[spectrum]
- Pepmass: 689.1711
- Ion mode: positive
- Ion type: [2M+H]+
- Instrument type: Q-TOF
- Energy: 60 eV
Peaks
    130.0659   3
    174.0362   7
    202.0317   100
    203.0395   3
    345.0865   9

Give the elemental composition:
C15H15F3N2O2S
Which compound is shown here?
3-(2-methyl-1,3-thiazol-4-yl)-N-(4,4,4-trifluoro-3-hydroxybutyl)benzamide
Output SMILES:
Cc1nc(-c2cccc(C(=O)NCCC(O)C(F)(F)F)c2)cs1
